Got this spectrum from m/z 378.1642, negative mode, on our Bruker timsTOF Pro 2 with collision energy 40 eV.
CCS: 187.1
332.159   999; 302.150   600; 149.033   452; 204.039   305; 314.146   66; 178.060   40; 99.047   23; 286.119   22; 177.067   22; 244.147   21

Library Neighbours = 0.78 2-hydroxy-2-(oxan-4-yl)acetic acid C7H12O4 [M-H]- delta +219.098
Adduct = [M+HCOO]-
Candidate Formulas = C15H22F3N3O2 (-1.2 ppm), C12H24ClN7O2 (-6.0 ppm), C13H24FN5O2S (+7.6 ppm); 32 CHNOPSFCl formulas within 10 ppm
Formula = C15H22F3N3O2
Fragments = 332.159 C15H21F3N3O2-; 314.146 C15H19F3N3O-; 204.039 C7H5F3N3O-; 178.060 C6H7F3N3-; 149.033 C5H4F3N2-
Groups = amide, pyrazole, trifluoromethyl
Smiles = CC(C)C1OCCCC1C(=O)NCc1cn(C)nc1C(F)(F)F
